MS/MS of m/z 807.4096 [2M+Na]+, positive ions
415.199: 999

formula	C24H28N2O3
instrument	Bruker timsTOF Pro 2
collision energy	60 eV
